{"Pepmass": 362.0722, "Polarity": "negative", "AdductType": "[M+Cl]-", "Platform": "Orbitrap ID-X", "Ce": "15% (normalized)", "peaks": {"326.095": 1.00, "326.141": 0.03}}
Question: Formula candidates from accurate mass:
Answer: C19H18ClNO2 (+0.6 ppm), C14H15F2N3O4 (-0.8 ppm), C11H19ClF5NO2 (+1.1 ppm), C8H16F2N7O3P (+2.3 ppm), C17H14FN3O3 (+2.7 ppm); 30 CHNOPSFCl formulas within 5 ppm
Question: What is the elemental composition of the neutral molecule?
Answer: C19H18ClNO2
Question: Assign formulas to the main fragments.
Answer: 326.095 C19H17ClNO2-
Question: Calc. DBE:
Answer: 11
Question: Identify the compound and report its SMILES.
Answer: COc1ccc(C2CC(=O)C=C(Nc3ccc(Cl)cc3)C2)cc1
